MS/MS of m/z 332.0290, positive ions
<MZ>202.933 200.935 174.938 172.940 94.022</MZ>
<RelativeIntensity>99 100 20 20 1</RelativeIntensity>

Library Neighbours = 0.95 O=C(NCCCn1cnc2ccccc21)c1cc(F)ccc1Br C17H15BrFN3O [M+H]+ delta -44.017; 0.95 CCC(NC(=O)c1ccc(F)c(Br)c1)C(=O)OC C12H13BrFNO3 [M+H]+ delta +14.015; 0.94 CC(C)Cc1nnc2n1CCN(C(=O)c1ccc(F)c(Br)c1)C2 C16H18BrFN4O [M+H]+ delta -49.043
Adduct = [M+H]+
Formula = C13H15BrFNO3
Fragments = 200.935 C7H3BrFO+, 172.940 C6H3BrF+
Groups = ester; amide; methoxy; benzene ring; aryl fluoride; aryl bromide
Smiles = CCCC(NC(=O)c1cc(F)ccc1Br)C(=O)OC
Name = methyl 2-[(2-bromo-5-fluorophenyl)formamido]pentanoate
Instrument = Bruker timsTOF Pro 2
Collision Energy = 40 eV
Ccs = 160.1
